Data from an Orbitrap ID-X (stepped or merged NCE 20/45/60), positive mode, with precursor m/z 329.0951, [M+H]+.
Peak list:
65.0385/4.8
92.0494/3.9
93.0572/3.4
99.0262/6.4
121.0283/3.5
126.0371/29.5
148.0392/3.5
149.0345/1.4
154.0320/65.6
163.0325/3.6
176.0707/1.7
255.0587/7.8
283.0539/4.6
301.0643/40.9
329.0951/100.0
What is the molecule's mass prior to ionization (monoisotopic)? 328.0882
Identify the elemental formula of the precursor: C17H17N2O3S+
Fragment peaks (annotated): 301.0643 C15H13N2O3S+; 283.0539 C15H11N2O2S+; 255.0587 C14H11N2OS+; 163.0325 C8H7N2S+; 65.0385 C5H5+
What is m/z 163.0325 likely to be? C8H7N2S+
What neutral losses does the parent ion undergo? C2H4 (ethylene) to 301.0643; C2H6O (ethanol) to 283.0539; C3H6O2 (C3H6O2 (methyl acetate or propionic acid)) to 255.0587
Neutral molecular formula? C17H16N2O3S
Index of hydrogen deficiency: 11
Functional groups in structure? ester; benzene ring; thiophene; pyrimidine
Structure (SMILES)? CCOC(=O)c1cccc(Oc2ncnc3sc(C)c(C)c23)c1
